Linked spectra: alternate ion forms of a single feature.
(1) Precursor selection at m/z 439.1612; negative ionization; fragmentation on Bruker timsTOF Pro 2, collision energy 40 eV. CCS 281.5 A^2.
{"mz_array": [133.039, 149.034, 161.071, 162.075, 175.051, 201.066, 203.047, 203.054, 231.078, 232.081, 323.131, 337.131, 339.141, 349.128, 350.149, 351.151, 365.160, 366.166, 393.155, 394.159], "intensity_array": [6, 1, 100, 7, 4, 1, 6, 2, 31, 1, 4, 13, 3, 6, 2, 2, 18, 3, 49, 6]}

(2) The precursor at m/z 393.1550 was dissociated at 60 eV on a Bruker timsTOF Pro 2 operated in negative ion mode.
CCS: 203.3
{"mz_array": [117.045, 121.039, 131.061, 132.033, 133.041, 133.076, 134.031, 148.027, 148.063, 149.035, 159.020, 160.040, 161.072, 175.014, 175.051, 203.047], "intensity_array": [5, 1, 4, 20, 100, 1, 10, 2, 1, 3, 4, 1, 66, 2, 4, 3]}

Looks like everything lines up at 394.1630 from 439.1612 as [M+HCOO]-, 394.1623 from 393.1550 as [M-H]- neutral.
Formula: C21H22N4O4
Fragments: from the [M-H]- precursor, 175.051 C9H7N2O2-, 161.072 C9H9N2O-, 133.041 C7H5N2O-, 132.033 C7H4N2O-, 117.045 C7H5N2-
Smiles: CCn1c(=O)n(CCC(=O)Nc2ccc3c(c2)NC(=O)C(C)O3)c2ccccc21
